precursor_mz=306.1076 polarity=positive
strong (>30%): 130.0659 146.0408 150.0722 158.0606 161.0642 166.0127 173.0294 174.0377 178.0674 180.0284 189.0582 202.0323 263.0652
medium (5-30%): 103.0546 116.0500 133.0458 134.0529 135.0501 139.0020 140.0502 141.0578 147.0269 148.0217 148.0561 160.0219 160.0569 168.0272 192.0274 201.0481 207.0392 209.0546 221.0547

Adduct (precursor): [M+H]+. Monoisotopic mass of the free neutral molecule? 305.0998. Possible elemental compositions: C15H16FN3OS (+1.7 ppm), C14H18ClF2NO2 (+3.0 ppm), C9H16ClF4N5 (-8.9 ppm); 44 CHNOPSFCl formulas within 10 ppm. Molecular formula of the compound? C15H16FN3OS. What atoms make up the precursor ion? C15H17FN3OS+. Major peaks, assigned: 263.0652 C13H12FN2OS+; 221.0547 C11H10FN2S+; 207.0392 C10H8FN2S+; 192.0274 C10H7FNS+; 173.0294 C10H7NS+; 146.0408 C9H5FN+; 134.0529 C9H7F+; 116.0500 C8H6N+. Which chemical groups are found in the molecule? lactam; secondary amine; benzene ring; thiazole; aryl fluoride. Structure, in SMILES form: O=C1CCc2cc(-c3csc(CCNC)n3)c(F)cc2N1. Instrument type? Bruker timsTOF Pro 2. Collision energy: 60 eV. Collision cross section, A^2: 174.0.
